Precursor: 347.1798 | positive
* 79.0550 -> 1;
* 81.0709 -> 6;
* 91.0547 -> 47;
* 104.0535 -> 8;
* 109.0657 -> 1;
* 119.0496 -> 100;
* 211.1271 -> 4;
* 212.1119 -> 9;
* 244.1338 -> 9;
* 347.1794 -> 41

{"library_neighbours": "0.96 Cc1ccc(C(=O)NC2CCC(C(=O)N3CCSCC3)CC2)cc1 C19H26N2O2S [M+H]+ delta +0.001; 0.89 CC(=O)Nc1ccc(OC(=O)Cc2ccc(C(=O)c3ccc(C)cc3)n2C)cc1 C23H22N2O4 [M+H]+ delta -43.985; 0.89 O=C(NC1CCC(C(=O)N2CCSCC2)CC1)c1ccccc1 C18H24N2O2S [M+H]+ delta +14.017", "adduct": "[M+H]+", "candidate_formulas": "C19H26N2O2S (+3.0 ppm), C10H23N10O2P (-5.2 ppm), C11H25ClF2N6O2 (+8.6 ppm); 54 CHNOPSFCl formulas within 10 ppm", "formula": "C19H26N2O2S", "fragments": "244.1338 C15H18NO2+, 212.1119 C11H18NOS+, 211.1271 C11H19N2S+, 119.0496 C8H7O+, 104.0535 C4H10NS+, 91.0547 C7H7+, 81.0709 C6H9+", "groups": "amide; thioether; benzene ring", "smiles": "C1CSCCN1C(=O)C1CCC(NC(=O)c2cccc(C)c2)CC1", "instrument": "Bruker timsTOF Pro 2", "collision_energy": "20/40/60 eV combined"}
